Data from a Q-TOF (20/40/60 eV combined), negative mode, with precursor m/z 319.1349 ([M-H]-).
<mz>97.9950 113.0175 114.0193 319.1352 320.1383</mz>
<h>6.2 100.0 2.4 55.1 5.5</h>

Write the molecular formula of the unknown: C14H20N6OS. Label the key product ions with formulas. 113.0175 C4H5N2S-; 97.9950 C3H2N2S-. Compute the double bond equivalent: 8. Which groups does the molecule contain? urea; thiazole. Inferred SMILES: c12nnc(CCCNC(=O)Nc3nc(C)cs3)n1CCCC2.
